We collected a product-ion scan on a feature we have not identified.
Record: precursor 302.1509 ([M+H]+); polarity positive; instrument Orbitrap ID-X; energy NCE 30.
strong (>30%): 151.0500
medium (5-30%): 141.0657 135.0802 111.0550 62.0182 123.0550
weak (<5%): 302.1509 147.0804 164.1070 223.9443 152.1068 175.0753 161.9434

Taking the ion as [M+H]+, the neutral mass is 302.1509 - 1.0073 = 301.1436 Da.
Within 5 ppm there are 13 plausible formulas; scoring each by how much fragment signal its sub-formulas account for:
C13H20FN3O4 -0.5 ppm, 93%
C9H19N9OS +1.0 ppm, 88%
C16H19N3O3 +3.3 ppm, 94%
Result: C16H19N3O3 explains the most MS/MS signal at +3.3 ppm, RDBE 9.
Peak-by-peak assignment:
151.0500 C7H7N2O2+, loss of C9H13NO
135.0802 C9H11O+, loss of C7H9N3O2
123.0550 C6H7N2O+, loss of C10H13NO2
111.0550 C5H7N2O+, loss of C11H13NO2
Which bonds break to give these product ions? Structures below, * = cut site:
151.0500 *C(=O)Cn1cncc(C)c1=O
135.0802 *CCc1ccc(OC)cc1
123.0550 *Cn1cncc(C)c1=O
111.0550 *n1cncc(C)c1=O
Annotation: COc1ccc(CCNC(=O)Cn2cncc(C)c2=O)cc1, C16H19N3O3
